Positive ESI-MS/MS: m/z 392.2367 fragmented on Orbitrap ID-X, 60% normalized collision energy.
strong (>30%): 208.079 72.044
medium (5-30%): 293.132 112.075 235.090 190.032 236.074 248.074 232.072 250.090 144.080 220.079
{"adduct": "[M+H]+", "neutral_mass": "391.2293", "candidate_formulas": "C21H33N3O2S (+0.2 ppm), C21H30F5N (-1.1 ppm), C18H31F2N3O4 (+3.0 ppm); 22 CHNOPSFCl formulas within 5 ppm", "formula": "C21H33N3O2S", "precursor_ion": "C21H34N3O2S+", "name": "N2,N2-DIMETHYL-N5-[3-(4-METHYLPIPERIDIN-1-YL)PROPYL]-4,5,6,7-TETRAHYDRO-1-BENZOTHIOPHENE-2,5-DICARBOXAMIDE", "smiles": "N(CCCN1CCC(C)CC1)C(=O)C1CCc2sc(C(=O)N(C)C)cc2C1"}
